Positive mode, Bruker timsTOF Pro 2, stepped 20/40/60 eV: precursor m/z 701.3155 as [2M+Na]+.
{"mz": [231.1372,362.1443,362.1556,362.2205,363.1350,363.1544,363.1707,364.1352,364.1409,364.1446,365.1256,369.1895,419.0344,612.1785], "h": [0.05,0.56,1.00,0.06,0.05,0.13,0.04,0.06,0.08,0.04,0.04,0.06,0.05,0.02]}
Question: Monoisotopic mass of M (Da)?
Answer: 339.1617
Question: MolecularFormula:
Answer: C16H25N3O3S
Question: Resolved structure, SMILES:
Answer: CNS(=O)(=O)c1ccc(CNC(=O)N(C)CC2CCCC2)cc1
Question: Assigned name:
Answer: 3-(cyclopentylmethyl)-3-methyl-1-{[4-(methylsulfamoyl)phenyl]methyl}urea
